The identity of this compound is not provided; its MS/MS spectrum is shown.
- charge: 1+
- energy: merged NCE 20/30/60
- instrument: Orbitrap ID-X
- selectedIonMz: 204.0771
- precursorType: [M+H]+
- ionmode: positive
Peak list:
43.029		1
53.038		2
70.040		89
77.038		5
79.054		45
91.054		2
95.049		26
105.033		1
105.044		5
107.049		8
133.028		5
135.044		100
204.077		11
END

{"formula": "C10H9N3O2", "smiles": "O=C(O)c1ccccc1Cn1cncn1"}
